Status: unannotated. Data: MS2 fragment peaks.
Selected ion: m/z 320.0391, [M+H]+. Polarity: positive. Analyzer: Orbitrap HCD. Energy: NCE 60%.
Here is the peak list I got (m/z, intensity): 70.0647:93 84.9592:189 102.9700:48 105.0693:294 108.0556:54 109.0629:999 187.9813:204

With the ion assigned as [M+H]+, the free molecule has mass 320.0391 - 1.0073 = 319.0318.
Elemental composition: C14H14BrN3O, -0.6 ppm, RDBE 9.
Taking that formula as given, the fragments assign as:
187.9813 C5H7BrN3+, loss of C9H8O
109.0629 C5H7N3+, loss of C9H8BrO
108.0556 C5H6N3+, loss of C9H9BrO
105.0693 C8H9+, loss of C6H6BrN3O
Answer: C14H14BrN3O, Cc1ccccc1CC(=O)N1CCn2ncc(Br)c21
